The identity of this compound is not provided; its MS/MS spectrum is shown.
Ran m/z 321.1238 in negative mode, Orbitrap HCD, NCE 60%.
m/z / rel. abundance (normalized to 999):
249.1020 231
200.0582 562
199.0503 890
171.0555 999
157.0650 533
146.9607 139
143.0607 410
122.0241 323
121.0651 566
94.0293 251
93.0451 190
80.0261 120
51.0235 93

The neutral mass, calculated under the [M-H]- assumption, is 321.1238 + 1.0073 = 322.1311 Da.
Got 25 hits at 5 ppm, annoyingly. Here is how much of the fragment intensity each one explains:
C14H19ClN6O +0.6 ppm, 91%
C9H16F2N8O3 -0.8 ppm, 90%
C13H19N6O2P +1.1 ppm, 97%
C19H18N2O3 -2.1 ppm, 97%
C12H15FN8O2 +2.7 ppm, 97%
Coverage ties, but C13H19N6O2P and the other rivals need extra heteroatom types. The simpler C19H18N2O3 is right (-2.1 ppm; RDBE 12).
Formulas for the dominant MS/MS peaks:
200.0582 C11H8N2O2-, loss of C8H9O
199.0503 C11H7N2O2-, loss of C8H10O
171.0555 C10H7N2O-, loss of C9H10O2
157.0650 C11H9O-, loss of C8H8N2O2
121.0651 C8H9O-, loss of C11H8N2O2
Solution: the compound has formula C19H18N2O3 and SMILES Cc1ccc(C)c(OCc2ccc(C(=O)Nc3ccncc3)o2)c1.
